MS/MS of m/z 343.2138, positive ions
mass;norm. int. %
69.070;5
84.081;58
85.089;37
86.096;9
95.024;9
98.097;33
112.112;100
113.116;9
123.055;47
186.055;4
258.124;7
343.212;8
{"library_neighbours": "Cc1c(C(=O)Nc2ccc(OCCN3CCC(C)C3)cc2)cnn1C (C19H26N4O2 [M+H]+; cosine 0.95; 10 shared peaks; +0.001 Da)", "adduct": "[M+H]+", "neutral_mass": "342.2056", "candidate_formulas": "C13H32Cl2N6 (-0.1 ppm), C12H26N10S (+0.8 ppm), C19H26N4O2 (+2.8 ppm), C18H30O6 (+6.7 ppm), C9H30N10S2 (-9.1 ppm); 33 CHNOPSFCl formulas within 10 ppm", "formula": "C19H26N4O2", "fragments": "123.055 C6H7N2O+, 112.112 C7H14N+, 98.097 C6H12N+, 85.089 C5H11N+, 84.081 C5H10N+", "name": "1-ethyl-N-{4-[2-(3-methylpyrrolidin-1-yl)ethoxy]phenyl}-1H-pyrazole-4-carboxamide", "smiles": "CCn1cc(C(=O)Nc2ccc(OCCN3CCC(C)C3)cc2)cn1", "instrument": "Bruker timsTOF Pro 2", "collision_energy": "40 eV", "ccs": "187.3"}
